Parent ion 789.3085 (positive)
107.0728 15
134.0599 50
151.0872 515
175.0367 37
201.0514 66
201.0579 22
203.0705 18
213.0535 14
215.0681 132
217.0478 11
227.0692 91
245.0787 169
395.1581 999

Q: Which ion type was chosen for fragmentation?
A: [2M+H]+
Q: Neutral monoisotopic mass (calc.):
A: 394.1504
Q: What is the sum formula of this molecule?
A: C20H21F3N2O3
Q: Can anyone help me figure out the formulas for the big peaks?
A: 395.1581 C20H22F3N2O3+; 245.0787 C12H12F3O2+; 215.0681 C11H10F3O+
Q: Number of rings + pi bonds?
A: 10
Q: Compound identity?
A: 2-(4-methylpyridin-3-yl)-N-{4-[3-(trifluoromethoxy)phenyl]oxan-4-yl}acetamide
Q: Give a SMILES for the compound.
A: Cc1ccncc1CC(=O)NC1(c2cccc(OC(F)(F)F)c2)CCOCC1
Q: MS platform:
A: Bruker timsTOF Pro 2
Q: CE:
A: 60 eV
Q: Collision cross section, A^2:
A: 259.1
